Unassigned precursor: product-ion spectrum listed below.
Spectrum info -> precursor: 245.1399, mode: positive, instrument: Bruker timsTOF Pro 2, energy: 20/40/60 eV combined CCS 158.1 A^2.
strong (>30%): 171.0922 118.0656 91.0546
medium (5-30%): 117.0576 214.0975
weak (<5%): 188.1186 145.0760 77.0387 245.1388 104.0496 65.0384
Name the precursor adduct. [M+H]+
Composition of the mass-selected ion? C13H17N4O+
Fragment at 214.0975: C12H12N3O+
What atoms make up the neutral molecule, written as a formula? C13H16N4O
Which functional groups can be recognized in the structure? urea; benzene ring; imidazole
Annotation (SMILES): N(C(=O)NC)C(C)c1nc(-c2ccccc2)c[nH]1
Compound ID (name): 3-methyl-1-[1-(4-phenyl-1H-imidazol-2-yl)ethyl]urea
